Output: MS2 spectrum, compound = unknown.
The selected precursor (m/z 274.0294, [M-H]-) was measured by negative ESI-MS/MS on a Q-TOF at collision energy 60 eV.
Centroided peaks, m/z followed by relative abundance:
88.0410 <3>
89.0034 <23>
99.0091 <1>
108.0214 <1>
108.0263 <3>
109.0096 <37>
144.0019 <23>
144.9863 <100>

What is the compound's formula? C11H11ClFNO4. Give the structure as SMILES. O=C(O)CCNC(=O)COc1ccc(F)c(Cl)c1. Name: 3-[2-(3-chloro-4-fluorophenoxy)acetamido]propanoic acid.
